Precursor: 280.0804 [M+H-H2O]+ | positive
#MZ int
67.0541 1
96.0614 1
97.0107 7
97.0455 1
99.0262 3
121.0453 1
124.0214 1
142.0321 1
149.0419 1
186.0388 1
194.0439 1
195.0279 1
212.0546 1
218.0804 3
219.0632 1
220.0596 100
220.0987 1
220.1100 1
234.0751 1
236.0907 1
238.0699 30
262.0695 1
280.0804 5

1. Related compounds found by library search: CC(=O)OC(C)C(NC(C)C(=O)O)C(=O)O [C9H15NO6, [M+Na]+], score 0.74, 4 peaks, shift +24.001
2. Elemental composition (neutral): C12H16BNO5S
3. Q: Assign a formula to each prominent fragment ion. 238.0699 C10H13BNO3S+; 220.0596 C10H11BNO2S+; 218.0804 C11H13BNOS+; 99.0262 C5H7S+; 97.0107 C5H5S+
4. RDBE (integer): 6
5. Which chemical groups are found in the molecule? carboxylic acid, amide, thiophene
6. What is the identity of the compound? Vaborbactam
7. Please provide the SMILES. O=C(O)CC1CCC(NC(=O)Cc2cccs2)B(O)O1
8. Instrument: Orbitrap ID-X
9. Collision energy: NCE 30
